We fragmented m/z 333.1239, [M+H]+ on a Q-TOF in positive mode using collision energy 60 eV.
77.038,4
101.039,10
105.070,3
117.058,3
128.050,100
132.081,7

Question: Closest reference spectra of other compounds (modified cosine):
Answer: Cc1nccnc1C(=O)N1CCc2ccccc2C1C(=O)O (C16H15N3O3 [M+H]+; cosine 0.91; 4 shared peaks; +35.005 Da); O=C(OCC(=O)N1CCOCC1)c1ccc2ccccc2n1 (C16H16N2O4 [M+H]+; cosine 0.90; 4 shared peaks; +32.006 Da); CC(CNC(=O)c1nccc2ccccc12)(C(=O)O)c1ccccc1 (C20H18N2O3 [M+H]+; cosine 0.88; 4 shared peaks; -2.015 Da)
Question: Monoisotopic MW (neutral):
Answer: 332.1161
Question: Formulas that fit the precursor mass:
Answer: C11H18FN6O3P (+1.3 ppm), C20H16N2O3 (+1.6 ppm), C7H19Cl2FN10 (+3.3 ppm), C11H23F2N2O3PS (+9.4 ppm), C16H12N8O (+9.7 ppm); 73 CHNOPSFCl formulas within 10 ppm
Question: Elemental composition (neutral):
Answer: C20H16N2O3
Question: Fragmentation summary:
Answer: 132.081 C9H10N+; 128.050 C9H6N+; 105.070 C8H9+; 101.039 C8H5+; 77.038 C6H5+
Question: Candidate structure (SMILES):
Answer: O=C(O)C1c2ccccc2CCN1C(=O)c1ccc2ccccc2n1
